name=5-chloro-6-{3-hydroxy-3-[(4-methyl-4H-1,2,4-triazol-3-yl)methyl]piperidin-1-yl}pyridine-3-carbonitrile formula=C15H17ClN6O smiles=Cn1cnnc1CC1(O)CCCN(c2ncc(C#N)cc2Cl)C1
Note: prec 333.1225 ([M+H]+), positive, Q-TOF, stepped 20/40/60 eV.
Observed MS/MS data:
* 98.072 -> 8 "C4H8N3+"
* 150.104 -> 8
* 166.018 -> 22 "C7H5ClN3+"
* 218.049 -> 9 "C11H9ClN3+"
* 232.065 -> 100 "C12H11ClN3+"
* 236.060 -> 10 "C11H11ClN3O+"
* 315.113 -> 33 "C15H16ClN6+"
* 333.123 -> 92 "C15H18ClN6O+"
Ion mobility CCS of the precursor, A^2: 174.7
